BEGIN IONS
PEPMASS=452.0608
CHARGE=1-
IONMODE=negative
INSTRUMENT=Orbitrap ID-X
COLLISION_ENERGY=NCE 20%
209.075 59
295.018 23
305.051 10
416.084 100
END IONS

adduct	[M+Cl]-
neutral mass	417.0914
precursor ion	C20H20Cl2N3O3S-
fragments	416.084 C20H19ClN3O3S-
neutral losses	ClH (hydrogen chloride) to 416.084
formula	C20H20ClN3O3S
rdbe	12
groups	imide; methoxy; benzene ring; aryl chloride
name	N-[1-(4-chlorophenyl)-2,5-dioxo-3-pyrrolidinyl]-N-(4-methoxybenzyl)-N'-methylthiourea
smiles	O=C1CC(N(Cc2ccc(OC)cc2)C(=S)NC)C(=O)N1c1ccc(Cl)cc1
